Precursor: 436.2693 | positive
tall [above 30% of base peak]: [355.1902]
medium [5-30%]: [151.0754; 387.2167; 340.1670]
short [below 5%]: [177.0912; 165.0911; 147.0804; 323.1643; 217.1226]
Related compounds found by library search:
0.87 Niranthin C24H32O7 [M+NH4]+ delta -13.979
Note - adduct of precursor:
[M+NH4]+
Based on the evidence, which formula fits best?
C24H34O6
Which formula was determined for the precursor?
C24H38NO6+
Which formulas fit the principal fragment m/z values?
387.2167 C23H31O5+; 355.1902 C22H27O4+; 340.1670 C21H24O4+; 177.0912 C11H13O2+; 151.0754 C9H11O2+
Product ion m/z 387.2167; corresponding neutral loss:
CH7NO
Which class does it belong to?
Lignans, neolignans and related compounds / Dibenzylbutane lignans
Predicted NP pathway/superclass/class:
Shikimates and Phenylpropanoids; Lignans; Dibenzylbutane lignans
Assigned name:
Phyllanthin
Proposed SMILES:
COCC(Cc1ccc(OC)c(OC)c1)C(COC)Cc1ccc(OC)c(OC)c1
Genus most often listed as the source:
Phyllanthus
Which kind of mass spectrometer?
Orbitrap ID-X
Energy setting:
NCE 15%
